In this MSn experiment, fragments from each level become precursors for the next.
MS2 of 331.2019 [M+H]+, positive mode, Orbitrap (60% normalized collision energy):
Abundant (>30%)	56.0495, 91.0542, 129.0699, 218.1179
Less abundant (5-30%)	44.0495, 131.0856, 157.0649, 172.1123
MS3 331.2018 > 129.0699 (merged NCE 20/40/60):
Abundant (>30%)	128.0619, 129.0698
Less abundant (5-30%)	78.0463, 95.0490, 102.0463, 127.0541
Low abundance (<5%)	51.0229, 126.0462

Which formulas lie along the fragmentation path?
C19H27N2O3+ -(C9H18N2O3)-> C10H9+
Formula: C19H26N2O3
Name: rac-(3R,4S)-1-[1-(cyclopentylcarbamoyl)ethyl]-4-phenylpyrrolidine-3-carboxylic acid
Smiles: CC(C(=O)NC1CCCC1)N1CC(C(=O)O)C(c2ccccc2)C1
